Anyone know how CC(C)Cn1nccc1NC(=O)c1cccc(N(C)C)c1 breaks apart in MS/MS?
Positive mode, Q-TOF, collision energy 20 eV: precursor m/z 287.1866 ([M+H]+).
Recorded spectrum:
> 30 %: m/z 287.187 / 231.125 / 213.114
5–30 %: m/z 148.076
≤ 5 %: m/z 120.081
Ion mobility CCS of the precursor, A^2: 173.4
